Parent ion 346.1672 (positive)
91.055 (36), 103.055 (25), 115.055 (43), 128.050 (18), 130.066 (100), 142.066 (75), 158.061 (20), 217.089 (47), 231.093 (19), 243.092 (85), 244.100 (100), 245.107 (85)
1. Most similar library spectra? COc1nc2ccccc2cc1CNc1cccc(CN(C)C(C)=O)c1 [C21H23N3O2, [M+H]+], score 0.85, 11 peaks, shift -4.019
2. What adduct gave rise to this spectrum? [M+H]+
3. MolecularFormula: C20H19N5O
4. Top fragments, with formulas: 245.107 C17H13N2+, 244.100 C17H12N2+, 243.092 C17H11N2+, 217.089 C16H11N+, 142.066 C10H8N+, 130.066 C9H8N+, 103.055 C8H7+, 91.055 C7H7+
5. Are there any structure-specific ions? 91.055 = benzyl/tropylium
6. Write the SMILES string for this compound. COc1nc2ccccc2cc1CNc1cccc(Cn2cnnc2)c1
7. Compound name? N-[(2-methoxyquinolin-3-yl)methyl]-3-[(4H-1,2,4-triazol-4-yl)methyl]aniline
8. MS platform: Bruker timsTOF Pro 2
9. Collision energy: 60 eV
10. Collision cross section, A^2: 173.7
